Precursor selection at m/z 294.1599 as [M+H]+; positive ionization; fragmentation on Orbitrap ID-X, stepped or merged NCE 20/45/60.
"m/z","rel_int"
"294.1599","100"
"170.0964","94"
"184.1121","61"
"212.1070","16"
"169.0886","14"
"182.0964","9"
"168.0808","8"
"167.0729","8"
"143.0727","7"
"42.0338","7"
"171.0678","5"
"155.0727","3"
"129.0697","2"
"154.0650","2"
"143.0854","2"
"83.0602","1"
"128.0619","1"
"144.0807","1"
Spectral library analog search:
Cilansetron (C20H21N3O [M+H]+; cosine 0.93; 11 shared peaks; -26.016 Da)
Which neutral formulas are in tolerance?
C10H20F5N3O (-0.1 ppm), C18H19N3O (-0.6 ppm), C10H23N5O3S (+1.6 ppm), C10H21ClFN7 (-1.6 ppm), C11H16FN9 (+4.6 ppm); 8 CHNOPSFCl formulas within 5 ppm
Determine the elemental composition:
C18H19N3O
Which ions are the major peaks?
212.1070 C14H14NO+, 184.1121 C13H14N+, 170.0964 C12H12N+
What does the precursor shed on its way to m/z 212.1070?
C4H6N2
Calculate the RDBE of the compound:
11
Based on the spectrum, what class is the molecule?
Organoheterocyclic compounds > Indoles and derivatives > Carbazoles
Structure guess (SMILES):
c1cn(CC2CCc3c(c4ccccc4n3C)C2=O)c(C)n1
Best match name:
ondansetron
